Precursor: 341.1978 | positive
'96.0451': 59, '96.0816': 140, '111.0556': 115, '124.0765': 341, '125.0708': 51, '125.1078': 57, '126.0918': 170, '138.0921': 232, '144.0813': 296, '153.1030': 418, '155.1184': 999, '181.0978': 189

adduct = [M+H]+
neutral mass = 340.1899
candidate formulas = C12H24N10S (-0.3 ppm), C19H24N4O2 (+1.8 ppm), C14H25ClN8 (+4.3 ppm), C15H20N10 (+9.7 ppm); 37 CHNOPSFCl formulas within 10 ppm
formula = C19H24N4O2
smiles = CN1CC2C(CCCN2C(=O)NCCc2cccc3[nH]ccc23)C1=O
instrument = Bruker timsTOF Pro 2
collision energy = 40 eV
ccs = 179.4
